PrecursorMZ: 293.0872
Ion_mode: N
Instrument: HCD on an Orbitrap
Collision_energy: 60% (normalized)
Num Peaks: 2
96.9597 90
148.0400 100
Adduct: [M+Cl]-
Neutral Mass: 258.1180
Formula: C12H16F2N2O2
Smiles: Cc1ccc(NC(=O)C(C)N)cc1OCC(F)F
